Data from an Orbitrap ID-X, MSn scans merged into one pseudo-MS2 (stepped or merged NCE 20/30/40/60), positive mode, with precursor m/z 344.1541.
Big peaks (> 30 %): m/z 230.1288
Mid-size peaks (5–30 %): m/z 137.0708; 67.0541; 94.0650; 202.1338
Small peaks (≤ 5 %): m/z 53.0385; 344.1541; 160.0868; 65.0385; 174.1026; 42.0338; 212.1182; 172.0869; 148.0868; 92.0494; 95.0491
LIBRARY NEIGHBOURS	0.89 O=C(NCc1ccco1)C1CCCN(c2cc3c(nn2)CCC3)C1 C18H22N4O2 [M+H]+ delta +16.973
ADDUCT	[M+H]+
FORMULA	C17H21N5OS
SMILES	s1cc(C)nc1NC(=O)C1CCCN(c2cc3c(nn2)CCC3)C1
